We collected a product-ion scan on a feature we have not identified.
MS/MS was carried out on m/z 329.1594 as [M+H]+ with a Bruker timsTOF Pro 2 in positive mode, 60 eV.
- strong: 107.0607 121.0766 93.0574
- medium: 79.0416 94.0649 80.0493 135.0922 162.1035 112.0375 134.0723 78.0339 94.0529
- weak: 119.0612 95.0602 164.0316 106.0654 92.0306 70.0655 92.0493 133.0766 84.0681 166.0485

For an [M+H]+ ion, the uncharged species has mass 329.1594 - 1.0073 = 328.1521 Da.
Within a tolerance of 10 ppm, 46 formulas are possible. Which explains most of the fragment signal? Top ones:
C15H19F3N4O +3.1 ppm, 100%
C13H16N10O +3.9 ppm, 99%
C17H20N4O3 -4.3 ppm, 99%
C10H20N10OS -6.4 ppm, 100%
Tied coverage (C15H19F3N4O / C10H20N10OS). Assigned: C15H19F3N4O | +3.1 ppm | RDBE 7
Interpretation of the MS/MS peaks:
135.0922 C8H11N2+, loss of C7H9F3N2O
121.0766 C7H9N2+, loss of C8H11F3N2O
107.0607 C6H7N2+, loss of C9H13F3N2O
94.0649 C6H8N+, loss of C9H12F3N3O
80.0493 C5H6N+, loss of C10H14F3N3O
Parts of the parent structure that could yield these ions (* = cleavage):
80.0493 *c1ccncc1
What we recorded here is 3-[4-(pyridin-4-yl)piperazin-1-yl]-1-(2,2,2-trifluoroethyl)pyrrolidin-2-one, with formula C15H19F3N4O and SMILES O=C1C(N2CCN(c3ccncc3)CC2)CCN1CC(F)(F)F.
